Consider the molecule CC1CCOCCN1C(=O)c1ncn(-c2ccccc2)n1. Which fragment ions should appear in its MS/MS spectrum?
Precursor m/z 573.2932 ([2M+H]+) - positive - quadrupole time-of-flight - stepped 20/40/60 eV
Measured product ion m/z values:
strong (>30%): 287.151 215.093
medium (5-30%): 233.103 172.052
weak (<5%): 245.104 171.067
Ion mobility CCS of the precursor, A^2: 246.1
